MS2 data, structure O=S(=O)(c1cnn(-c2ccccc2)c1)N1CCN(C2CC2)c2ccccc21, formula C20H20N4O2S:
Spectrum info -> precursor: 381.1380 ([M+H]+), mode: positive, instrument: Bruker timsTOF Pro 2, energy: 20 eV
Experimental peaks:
strong (>30%): 89.0611 174.1167 340.1022 341.0984 381.1422
medium (5-30%): 114.0920 115.0717 160.0762 173.1085
weak (<5%): 67.0555 149.1374 167.1419 190.0863
Collision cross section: 205.9
